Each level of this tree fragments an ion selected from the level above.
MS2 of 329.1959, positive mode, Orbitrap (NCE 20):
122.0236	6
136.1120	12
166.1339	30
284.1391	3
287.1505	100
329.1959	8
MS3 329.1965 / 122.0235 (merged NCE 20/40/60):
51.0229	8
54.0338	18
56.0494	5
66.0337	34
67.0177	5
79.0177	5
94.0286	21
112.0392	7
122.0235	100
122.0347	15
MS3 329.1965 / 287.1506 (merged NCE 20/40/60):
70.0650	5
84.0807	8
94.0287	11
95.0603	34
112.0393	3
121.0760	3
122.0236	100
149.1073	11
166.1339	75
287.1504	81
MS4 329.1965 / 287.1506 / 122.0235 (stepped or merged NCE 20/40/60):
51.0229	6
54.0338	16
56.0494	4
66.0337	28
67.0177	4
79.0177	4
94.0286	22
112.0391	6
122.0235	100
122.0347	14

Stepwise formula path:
C18H25N4O2+, minus C12H21N3 gives C6H4NO2+
C18H25N4O2+, minus C3H6 gives C15H19N4O2+, minus C9H15N3 gives C6H4NO2+
- Ionization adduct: [M+H]+
- Based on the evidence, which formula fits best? C18H24N4O2
- SMILES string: CC(C)Oc1ccc(C(=O)N2CCCC(c3cnn(C)c3)C2)cn1
